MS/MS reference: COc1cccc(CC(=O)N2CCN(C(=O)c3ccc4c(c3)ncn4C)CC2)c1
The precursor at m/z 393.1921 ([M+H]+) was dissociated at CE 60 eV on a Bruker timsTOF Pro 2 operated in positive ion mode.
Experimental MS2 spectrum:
> 30 %: 159.058 [C9H7N2O+]	131.061 [C8H7N2+]
5–30 %: 121.066 [C8H9O+]	116.038 [C7H4N2+]	104.050 [C7H6N+]
≤ 5 %: 91.055 [C7H7+]	90.035	149.072
CCS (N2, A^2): 188.1
